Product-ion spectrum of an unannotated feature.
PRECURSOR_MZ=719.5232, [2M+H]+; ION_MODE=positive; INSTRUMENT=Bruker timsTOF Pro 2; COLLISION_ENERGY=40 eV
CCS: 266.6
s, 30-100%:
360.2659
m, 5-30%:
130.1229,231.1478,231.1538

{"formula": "C21H33N3O2", "name": "N-[(1-benzylpiperidin-4-yl)methyl]-2-ethyl-2-(hydroxymethyl)pyrrolidine-1-carboxamide", "smiles": "CCC1(CO)CCCN1C(=O)NCC1CCN(Cc2ccccc2)CC1"}
